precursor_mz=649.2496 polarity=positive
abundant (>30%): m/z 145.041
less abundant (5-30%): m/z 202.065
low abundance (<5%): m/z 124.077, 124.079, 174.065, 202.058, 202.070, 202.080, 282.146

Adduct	[2M+H]+
Formula	C17H16N4O3
Fragments	174.065 C9H8N3O+, 145.041 C8H5N2O+
Groups	amide, methoxy, benzene ring, pyrazole
Smiles	C(NC(=O)c1ccc2[nH]ncc2c1)C(=O)Nc1cccc(OC)c1
Instrument	Bruker timsTOF Pro 2
Collision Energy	60 eV
